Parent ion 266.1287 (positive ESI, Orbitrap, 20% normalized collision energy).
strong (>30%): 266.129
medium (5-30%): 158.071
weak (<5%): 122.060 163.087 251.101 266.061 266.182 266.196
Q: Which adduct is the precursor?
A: [M+H]+
Q: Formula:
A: C16H15N3O
Q: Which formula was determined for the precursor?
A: C16H16N3O+
Q: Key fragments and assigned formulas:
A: 158.071 C9H8N3+
Q: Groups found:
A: methoxy; aniline nitrogen; benzene ring; pyrazole
Q: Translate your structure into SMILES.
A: n1(-c2ccccc2)ccc(Nc2ccc(OC)cc2)n1
